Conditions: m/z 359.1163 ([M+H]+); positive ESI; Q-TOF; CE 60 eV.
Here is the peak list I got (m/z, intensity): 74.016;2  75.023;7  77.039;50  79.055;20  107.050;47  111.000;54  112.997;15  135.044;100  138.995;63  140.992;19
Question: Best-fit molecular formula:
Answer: C19H19ClN2O3
Question: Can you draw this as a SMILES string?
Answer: c1(C)ccc(C(=O)N2CCN(C(=O)c3ccc(Cl)cc3)CC2)c(O)c1
